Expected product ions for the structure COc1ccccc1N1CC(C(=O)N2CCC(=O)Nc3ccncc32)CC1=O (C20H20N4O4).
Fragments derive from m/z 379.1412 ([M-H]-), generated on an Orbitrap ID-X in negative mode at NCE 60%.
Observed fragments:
<peaks>
mz:184.0510 ab:0.039 = C10H6N3O-
mz:172.0511 ab:0.054 = C9H6N3O-
mz:162.0667 ab:0.076 = C8H8N3O-
mz:159.0557 ab:0.699 = C9H7N2O-
mz:158.0717 ab:0.094 = C9H8N3-
mz:144.0561 ab:0.319 = C8H6N3-
mz:134.0354 ab:1.000 = C6H4N3O-
mz:120.0562 ab:0.694 = C6H6N3-
mz:118.0406 ab:0.890 = C6H4N3-
mz:108.0562 ab:0.041 = C5H6N3-
mz:107.0372 ab:0.057
mz:71.0133 ab:0.066
</peaks>
